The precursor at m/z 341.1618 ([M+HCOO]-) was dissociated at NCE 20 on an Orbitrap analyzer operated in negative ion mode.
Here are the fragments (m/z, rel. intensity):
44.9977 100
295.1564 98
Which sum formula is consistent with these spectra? C17H20N4O. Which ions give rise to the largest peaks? 295.1564 C17H19N4O-. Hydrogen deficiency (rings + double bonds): 10. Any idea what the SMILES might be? O=C(NC1CCc2nnc(Cc3ccccc3)n2C1)C1CC1.
